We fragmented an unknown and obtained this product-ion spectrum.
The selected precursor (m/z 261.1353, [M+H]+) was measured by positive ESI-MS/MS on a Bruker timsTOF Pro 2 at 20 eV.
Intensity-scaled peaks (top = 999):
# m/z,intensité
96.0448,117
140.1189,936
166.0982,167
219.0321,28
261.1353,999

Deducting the [M+H]+ adduct from the precursor gives 261.1353 - 1.0073 = 260.1280 Da.
Accurate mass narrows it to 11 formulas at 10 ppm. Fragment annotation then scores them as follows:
C10H17FN4O3 -1.7 ppm, 98%
C13H16N4O2 +2.7 ppm, 98%
C11H21N2O3P -3.7 ppm, 98%
C12H21ClN2O2 -4.4 ppm, 98%
C8H17ClN8 +6.0 ppm, 98%
NOTE: C13H16N4O2 and C8H17ClN8 tie on coverage -> reporting C13H16N4O2 (+2.7 ppm, RDBE 8)
Fragment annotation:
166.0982 C8H12N3O+, loss of C5H5NO
140.1189 C7H14N3+, loss of C6H3NO2
96.0448 C5H6NO+, loss of C8H11N3O
Pieces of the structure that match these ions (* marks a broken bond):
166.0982 *C(=O)Nc1cc(CCC)nn1C
140.1189 *Nc1cc(CCC)nn1C
96.0448 *c1ncccc1O
Taken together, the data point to CCCc1cc(NC(=O)c2ncccc2O)n(C)n1 (C13H16N4O2).
